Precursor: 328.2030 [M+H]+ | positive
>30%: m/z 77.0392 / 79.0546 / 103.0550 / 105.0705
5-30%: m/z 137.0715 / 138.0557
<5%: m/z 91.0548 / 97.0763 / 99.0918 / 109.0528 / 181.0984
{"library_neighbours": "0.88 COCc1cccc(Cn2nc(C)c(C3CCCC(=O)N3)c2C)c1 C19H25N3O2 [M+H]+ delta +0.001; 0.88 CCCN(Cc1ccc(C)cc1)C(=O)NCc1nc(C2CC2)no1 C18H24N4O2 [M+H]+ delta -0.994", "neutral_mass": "327.1947", "formula": "C19H25N3O2", "diagnostic_ions": "77.0392 = phenyl", "groups": "amide, tertiary amine, benzene ring, piperazine", "smiles": "CC(C)c1cc(C(=O)N2CCN(CCc3ccccc3)CC2)no1", "instrument": "Bruker timsTOF Pro 2", "collision_energy": "60 eV", "ccs": "186.3"}
